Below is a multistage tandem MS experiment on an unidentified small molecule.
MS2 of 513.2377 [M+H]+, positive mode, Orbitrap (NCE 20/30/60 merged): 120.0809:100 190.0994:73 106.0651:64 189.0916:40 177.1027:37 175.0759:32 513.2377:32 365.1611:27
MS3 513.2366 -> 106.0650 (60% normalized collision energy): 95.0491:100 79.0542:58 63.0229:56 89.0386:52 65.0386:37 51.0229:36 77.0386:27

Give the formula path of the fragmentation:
C29H32F3N2O3+ -(C22H24F3NO3)-> C7H8N+
1. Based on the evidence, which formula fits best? C29H31F3N2O3
2. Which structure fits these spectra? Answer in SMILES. CNC(=O)C(c1ccccc1)N1CCc2cc(OC)c(OC)cc2C1CCc1ccc(C(F)(F)F)cc1
3. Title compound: Almorexant
